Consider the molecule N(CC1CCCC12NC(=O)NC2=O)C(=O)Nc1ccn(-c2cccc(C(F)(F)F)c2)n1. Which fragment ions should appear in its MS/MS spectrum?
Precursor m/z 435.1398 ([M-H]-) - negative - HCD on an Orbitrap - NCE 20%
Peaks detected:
{"mass_to_charge": [226.0591,208.0720,182.0928,165.0663],
 "abundance": [0.03,0.51,1.00,0.13],
 "ann": ["C10H7F3N3-","C9H10N3O3-","C8H12N3O2-","C8H9N2O2-"]}
